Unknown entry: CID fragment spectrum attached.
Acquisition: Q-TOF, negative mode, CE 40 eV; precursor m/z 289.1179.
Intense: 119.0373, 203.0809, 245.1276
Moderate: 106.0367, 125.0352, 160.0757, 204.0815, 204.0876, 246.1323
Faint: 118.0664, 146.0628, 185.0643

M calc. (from [M-H]-): 289.1179 + 1.0073 = 290.1252 Da
Taking C15H18N2O4 from the 28 candidates at 10 ppm (-5.1 ppm error, RDBE 8).
Assign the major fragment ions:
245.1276 C14H17N2O2-, loss of carbon dioxide (CO2)
203.0809 C11H11N2O2-, loss of C4H6O2
160.0757 C10H10NO-, loss of C5H7NO3
125.0352 C5H5N2O2-, loss of C10H12O2
119.0373 C7H5NO-, loss of C8H12NO3
Final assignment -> 4-{[2-oxo-1-(propan-2-yl)pyrrolidin-3-yl]carbamoyl}benzoic acid, C15H18N2O4, c1cc(C(=O)O)ccc1C(=O)NC1CCN(C(C)C)C1=O
